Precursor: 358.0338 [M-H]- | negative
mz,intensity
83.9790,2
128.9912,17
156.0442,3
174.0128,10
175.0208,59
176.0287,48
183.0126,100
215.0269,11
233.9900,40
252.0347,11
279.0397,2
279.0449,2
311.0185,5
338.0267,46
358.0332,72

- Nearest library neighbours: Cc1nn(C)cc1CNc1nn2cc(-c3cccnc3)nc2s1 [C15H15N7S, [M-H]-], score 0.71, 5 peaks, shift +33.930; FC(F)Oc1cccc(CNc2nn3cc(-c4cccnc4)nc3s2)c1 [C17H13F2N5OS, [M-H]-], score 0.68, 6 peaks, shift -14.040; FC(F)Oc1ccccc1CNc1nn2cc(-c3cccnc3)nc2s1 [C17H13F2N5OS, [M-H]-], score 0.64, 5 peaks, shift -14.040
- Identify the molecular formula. C16H11ClFN5S
- Determine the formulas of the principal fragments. 338.0267 C16H9ClN5S-, 215.0269 C9H5N5S-, 128.9912 C6H3ClF-
- Losses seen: FH (hydrogen fluoride) to 338.0267
- Annotated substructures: benzene ring; pyridine; imidazole; aryl fluoride; aryl chloride
- SMILES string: Fc1cccc(Cl)c1CNc1nn2cc(-c3cccnc3)nc2s1
- Which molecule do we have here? N-[(2-chloro-6-fluorophenyl)methyl]-6-(pyridin-3-yl)imidazo[2,1-b][1,3,4]thiadiazol-2-amine
- MS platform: Bruker timsTOF Pro 2
- Which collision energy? 20 eV
- Collision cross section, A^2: 184.8
